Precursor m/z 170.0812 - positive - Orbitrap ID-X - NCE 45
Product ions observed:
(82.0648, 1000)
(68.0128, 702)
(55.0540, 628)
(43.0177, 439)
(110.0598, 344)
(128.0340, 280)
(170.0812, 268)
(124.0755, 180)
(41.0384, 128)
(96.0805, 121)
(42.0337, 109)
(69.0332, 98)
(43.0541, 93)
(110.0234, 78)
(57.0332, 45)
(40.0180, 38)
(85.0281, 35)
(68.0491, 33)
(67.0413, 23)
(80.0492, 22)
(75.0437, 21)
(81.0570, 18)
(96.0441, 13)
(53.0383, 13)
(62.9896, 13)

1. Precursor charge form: [M+H]+
2. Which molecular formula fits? C8H11NO3
3. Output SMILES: Cc1oc(C(C)C)nc1C(=O)O
